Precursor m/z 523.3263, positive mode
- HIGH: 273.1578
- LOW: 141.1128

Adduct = [2M+Na]+
Neutral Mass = 250.1681
Formula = C14H22N2O2
Fragments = 273.1578 C14H22N2NaO2+
Instrument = Bruker timsTOF Pro 2
Collision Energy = 20/40/60 eV combined
Ccs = 231.8
